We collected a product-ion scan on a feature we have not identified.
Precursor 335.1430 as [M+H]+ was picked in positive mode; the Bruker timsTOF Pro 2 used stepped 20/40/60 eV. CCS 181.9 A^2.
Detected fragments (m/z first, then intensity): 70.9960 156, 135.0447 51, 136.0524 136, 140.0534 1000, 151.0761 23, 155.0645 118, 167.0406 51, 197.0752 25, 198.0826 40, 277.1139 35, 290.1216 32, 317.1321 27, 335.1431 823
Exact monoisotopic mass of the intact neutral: 334.1351. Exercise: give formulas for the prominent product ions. 167.0406 C8H9NOS+, 155.0645 C7H11N2S+, 140.0534 C7H10NS+, 136.0524 C8H8O2+, 135.0447 C8H7O2+. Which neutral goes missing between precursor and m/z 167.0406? C9H14NO2. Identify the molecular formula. C17H22N2O3S. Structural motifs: amide, methoxy, benzene ring, thiazole. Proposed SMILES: COc1cc(C)ccc1OCC(=O)NCc1csc(C(C)C)n1.
